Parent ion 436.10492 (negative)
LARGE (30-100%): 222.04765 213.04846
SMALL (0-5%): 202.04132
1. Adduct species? [M-H]-
2. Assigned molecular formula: C22H17F2N5OS
3. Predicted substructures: alcohol, nitrile, benzene ring, thiazole, aryl fluoride
4. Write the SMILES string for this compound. CC(c1nc(-c2ccc(C#N)cc2)cs1)C(O)(Cn1cncn1)c1cc(F)ccc1F
5. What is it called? Isavuconazole
6. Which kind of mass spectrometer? Orbitrap ID-X
7. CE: NCE 15%
